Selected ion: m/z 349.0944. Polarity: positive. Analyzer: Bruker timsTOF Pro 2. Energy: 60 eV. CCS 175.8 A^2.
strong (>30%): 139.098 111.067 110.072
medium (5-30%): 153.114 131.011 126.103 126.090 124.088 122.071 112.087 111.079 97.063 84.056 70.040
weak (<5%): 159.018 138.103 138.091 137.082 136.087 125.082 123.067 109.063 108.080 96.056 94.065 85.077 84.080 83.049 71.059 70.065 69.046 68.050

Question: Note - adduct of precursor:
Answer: [M+H]+
Question: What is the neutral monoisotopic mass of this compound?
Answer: 348.0868
Question: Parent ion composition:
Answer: C13H16F3N4O2S+
Question: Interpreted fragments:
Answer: 139.098 C6H11N4+; 111.067 C4H7N4+; 110.072 C5H8N3+
Question: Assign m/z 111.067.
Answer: C4H7N4+
Question: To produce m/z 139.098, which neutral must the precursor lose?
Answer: C7H5F3O2S
Question: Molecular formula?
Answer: C13H15F3N4O2S
Question: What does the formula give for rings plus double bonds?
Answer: 7
Question: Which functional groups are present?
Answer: sulfonamide; benzene ring; aryl fluoride
Question: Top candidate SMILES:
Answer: c1(F)cc(S(=O)(=O)NCc2nnc(C(C)C)n2C)cc(F)c1F
